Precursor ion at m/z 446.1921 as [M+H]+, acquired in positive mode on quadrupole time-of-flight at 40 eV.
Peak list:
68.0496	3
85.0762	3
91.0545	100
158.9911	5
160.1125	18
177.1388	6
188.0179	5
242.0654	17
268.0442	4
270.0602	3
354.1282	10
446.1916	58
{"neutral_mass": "445.1835", "precursor_ion": "C23H29FN3O3S+", "fragments": "354.1282 C16H21FN3O3S+; 268.0442 C12H11FNO3S+; 242.0654 C11H13FNO2S+; 188.0179 C7H7FNO2S+; 177.1388 C11H17N2+; 160.1125 C11H14N+; 158.9911 C6H4FO2S+; 91.0545 C7H7+", "neutral_losses": "C7H8 (toluene) to 354.1282", "diagnostic_ions": "91.0545 = benzyl/tropylium", "formula": "C23H28FN3O3S", "rdbe": "11", "groups": "amide; tertiary amine; sulfonamide; benzene ring; piperidine; pyrrolidine; aryl fluoride", "smiles": "O=C(NC1CCN(Cc2ccccc2)C1)C1CCCN(S(=O)(=O)c2ccc(F)cc2)C1", "name": "N-(1-benzylpyrrolidin-3-yl)-1-(4-fluorobenzenesulfonyl)piperidine-3-carboxamide"}
